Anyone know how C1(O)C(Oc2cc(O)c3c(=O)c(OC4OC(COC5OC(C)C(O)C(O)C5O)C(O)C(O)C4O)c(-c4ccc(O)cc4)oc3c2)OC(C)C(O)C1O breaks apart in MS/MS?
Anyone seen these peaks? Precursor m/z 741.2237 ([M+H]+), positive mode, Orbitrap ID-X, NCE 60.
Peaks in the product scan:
71.049 = 7
85.028 = 7
287.055 = 100
